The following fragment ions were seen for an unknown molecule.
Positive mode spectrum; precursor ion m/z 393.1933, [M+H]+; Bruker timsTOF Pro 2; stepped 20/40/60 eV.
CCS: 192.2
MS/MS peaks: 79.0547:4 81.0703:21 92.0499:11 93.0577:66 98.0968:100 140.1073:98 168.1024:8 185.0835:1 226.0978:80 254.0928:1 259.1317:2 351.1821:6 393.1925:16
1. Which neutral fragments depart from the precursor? C2H2O (ketene) to 351.1821
2. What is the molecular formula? C22H24N4O3
3. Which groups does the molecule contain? amide, benzene ring, pyridine
4. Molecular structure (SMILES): CC(=O)NC(c1nc(-c2ccc(OCc3cccnc3)cc2)no1)C1CCCC1
